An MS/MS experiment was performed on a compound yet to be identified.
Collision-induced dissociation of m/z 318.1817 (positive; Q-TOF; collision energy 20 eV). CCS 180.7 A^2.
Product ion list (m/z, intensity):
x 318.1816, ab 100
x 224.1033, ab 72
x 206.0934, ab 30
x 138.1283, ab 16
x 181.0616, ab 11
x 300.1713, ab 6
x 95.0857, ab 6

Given [M+H]+, one obtains M = 318.1817 - 1.0073 = 317.1744 Da.
Within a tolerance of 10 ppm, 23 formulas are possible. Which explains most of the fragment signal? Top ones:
C10H23N9OS -0.6 ppm, 100%
C17H23N3O3 +1.5 ppm, 100%
C15H28NO4P -3.7 ppm, 100%
C12H24ClN7O +4.2 ppm, 100%
Tied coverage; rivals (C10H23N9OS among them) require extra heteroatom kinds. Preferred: C17H23N3O3, +1.5 ppm, RDBE 8.
Formulas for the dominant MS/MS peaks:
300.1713 C17H22N3O2+, loss of water (H2O)
224.1033 C10H14N3O3+, loss of C7H10
206.0934 C10H12N3O2+, loss of C7H12O
138.1283 C9H16N+, loss of C8H8N2O3
95.0857 C7H11+, loss of C10H13N3O3
Substructure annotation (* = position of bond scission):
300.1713 *CCN(CC1(*)CCCCC1)C(=O)c1cc(=O)[nH]c(C2CC2)n1
224.1033 *OCCN(*)C(=O)c1cc(=O)[nH]c(C2CC2)n1
95.0857 *CC1(*)CCCCC1
Hence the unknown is O1CCN(C(=O)c2cc(=O)[nH]c(C3CC3)n2)CC12CCCCC2, corresponding to C17H23N3O3.
